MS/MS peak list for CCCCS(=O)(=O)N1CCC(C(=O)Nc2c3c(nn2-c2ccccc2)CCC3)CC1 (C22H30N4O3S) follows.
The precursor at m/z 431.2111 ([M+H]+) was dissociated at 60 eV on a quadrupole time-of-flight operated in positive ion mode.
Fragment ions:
132.069 ... 1000; 200.119 ... 832; 183.092 ... 690; 84.081 ... 364; 254.129 ... 275
143.073 ... 184; 173.108 ... 153; 156.081 ... 126; 82.065 ... 111; 226.097 ... 102
182.084 ... 95; 80.049 ... 94
Ion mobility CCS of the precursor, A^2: 202.4
